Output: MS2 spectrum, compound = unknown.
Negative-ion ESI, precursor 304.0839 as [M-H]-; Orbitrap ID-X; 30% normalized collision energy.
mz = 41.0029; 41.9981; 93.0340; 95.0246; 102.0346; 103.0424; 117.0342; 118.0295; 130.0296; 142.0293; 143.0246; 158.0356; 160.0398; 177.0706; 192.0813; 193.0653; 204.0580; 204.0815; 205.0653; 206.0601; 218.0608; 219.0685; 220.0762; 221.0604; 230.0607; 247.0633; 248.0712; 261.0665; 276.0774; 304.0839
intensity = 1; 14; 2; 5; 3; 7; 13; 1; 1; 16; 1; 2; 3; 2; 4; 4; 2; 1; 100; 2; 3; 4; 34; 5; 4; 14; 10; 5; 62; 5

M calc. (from [M-H]-): 304.0839 + 1.0073 = 305.0912 Da
My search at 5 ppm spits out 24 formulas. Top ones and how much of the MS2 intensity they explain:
C16H11N5O2 -0.3 ppm, 100%
C8H13ClFN9O -1.3 ppm, 97%
C13H12FN5O3 -4.1 ppm, 100%
C7H20ClN5O4S -4.2 ppm, 94%
Tie-break: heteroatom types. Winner C16H11N5O2 (-0.3 ppm, RDBE 14); runner-up C13H12FN5O3 needs more element kinds.
Annotated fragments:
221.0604 C15H9O2-, loss of CHN5
220.0762 C15H10NO-, loss of CN4O
218.0608 C15H8NO-, loss of CH2N4O
192.0813 C14H10N-, loss of C2N4O2
142.0293 C9H4NO-, loss of C7H6N4O
117.0342 C8H5O-, loss of C8H5N5O
103.0424 C7H5N-, loss of C9H5N4O2
41.9981 CNO-, loss of C15H10N4O; cyanate
Bond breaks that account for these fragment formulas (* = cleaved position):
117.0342 *c1cc2ccccc2o1
Hit: N-[3-(1H-1,2,3,4-tetrazol-5-yl)phenyl]-1-benzofuran-2-carboxamide, C16H11N5O2, O=C(Nc1cccc(-c2nn[nH]n2)c1)c1cc2ccccc2o1
